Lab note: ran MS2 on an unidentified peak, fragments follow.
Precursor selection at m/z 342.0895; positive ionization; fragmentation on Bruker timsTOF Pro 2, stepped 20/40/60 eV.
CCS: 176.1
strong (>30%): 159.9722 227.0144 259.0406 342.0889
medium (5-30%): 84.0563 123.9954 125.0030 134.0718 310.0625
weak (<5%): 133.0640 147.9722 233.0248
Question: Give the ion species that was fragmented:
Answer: [M+H]+
Question: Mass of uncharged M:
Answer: 341.0810
Question: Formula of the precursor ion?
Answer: C14H18Cl2N5O+
Question: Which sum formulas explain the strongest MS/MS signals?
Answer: 259.0406 C11H13Cl2N2O+, 227.0144 C10H9Cl2N2+, 159.9722 C6H4Cl2N+
Question: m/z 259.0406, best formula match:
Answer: C11H13Cl2N2O+
Question: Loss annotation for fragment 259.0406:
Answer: C3H5N3
Question: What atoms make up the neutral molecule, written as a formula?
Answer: C14H17Cl2N5O
Question: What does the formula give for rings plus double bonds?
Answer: 8
Question: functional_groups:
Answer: methoxy, tertiary amine, pyridine, pyrrolidine, aryl chloride
Question: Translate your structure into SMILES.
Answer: c1(C)n[nH]c(C2CC(OC)CN2Cc2ncc(Cl)cc2Cl)n1
